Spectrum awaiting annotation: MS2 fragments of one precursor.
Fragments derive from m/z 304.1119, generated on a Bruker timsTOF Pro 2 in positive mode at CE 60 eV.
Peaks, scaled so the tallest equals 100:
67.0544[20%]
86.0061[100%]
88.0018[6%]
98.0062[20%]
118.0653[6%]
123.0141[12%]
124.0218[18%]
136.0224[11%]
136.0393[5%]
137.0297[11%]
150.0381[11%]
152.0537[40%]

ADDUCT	[M+H]+
FORMULA	C15H17N3O2S
SMILES	O=C(NC1(c2nccs2)CCCC1)c1cc(C2CC2)on1
